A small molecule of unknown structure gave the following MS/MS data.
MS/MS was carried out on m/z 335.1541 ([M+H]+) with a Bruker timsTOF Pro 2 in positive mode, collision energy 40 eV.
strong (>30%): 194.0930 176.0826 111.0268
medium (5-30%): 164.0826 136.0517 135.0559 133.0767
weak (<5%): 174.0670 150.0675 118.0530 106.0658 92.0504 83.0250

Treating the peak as [M+H]+ leaves a neutral of 335.1541 - 1.0073 = 334.1468 Da.
Of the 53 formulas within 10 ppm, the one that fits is C16H22N4O2S (+1.4 ppm, RDBE 8).
Fragment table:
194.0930 C9H12N3O2+, loss of C7H11NS
176.0826 C9H10N3O+, loss of C7H13NOS
174.0670 C9H8N3O+, loss of C7H15NOS
164.0826 C8H10N3O+, loss of C8H13NOS
150.0675 C7H8N3O+, loss of C9H15NOS
136.0517 C6H6N3O+, loss of C10H17NOS
135.0559 C7H7N2O+, loss of C9H16N2OS
133.0767 C8H9N2+, loss of C8H14N2O2S
111.0268 C6H7S+, loss of C10H16N4O2
Proposed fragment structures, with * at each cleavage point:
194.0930 *C(=O)Nc1cc(C2CCCO2)nn1C
164.0826 *Nc1cc(C2CCCO2)nn1C
150.0675 *Nc1cc(C2CCCO2)nn1*
135.0559 *c1cc(C2CCCO2)nn1*
Assigned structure n1(C)nc(C2CCCO2)cc1NC(=O)N(C)Cc1ccc(C)s1; molecular formula C16H22N4O2S.
